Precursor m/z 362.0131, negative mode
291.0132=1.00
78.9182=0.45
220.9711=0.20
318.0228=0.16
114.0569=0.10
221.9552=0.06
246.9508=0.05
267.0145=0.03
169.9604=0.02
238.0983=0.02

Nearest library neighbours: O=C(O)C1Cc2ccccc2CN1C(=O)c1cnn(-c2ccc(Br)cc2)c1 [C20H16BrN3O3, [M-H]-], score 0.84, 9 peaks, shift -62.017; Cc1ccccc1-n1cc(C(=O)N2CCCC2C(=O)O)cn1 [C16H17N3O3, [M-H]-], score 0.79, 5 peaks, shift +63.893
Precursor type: [M-H]-
Mass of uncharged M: 363.0219
Formula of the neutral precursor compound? C15H14BrN3O3
Assigned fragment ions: 318.0228 C14H13BrN3O-, 291.0132 C13H12BrN2O-, 246.9508 C10H4BrN2O-, 220.9711 C9H6BrN2-, 114.0569 C5H8NO2-, 78.9182 Br-
Double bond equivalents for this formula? 10
Propose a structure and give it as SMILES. O=C(O)C1CCCN1C(=O)c1cnn(-c2cccc(Br)c2)c1
MS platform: Bruker timsTOF Pro 2
Collision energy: 40 eV
Collision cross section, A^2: 178.4
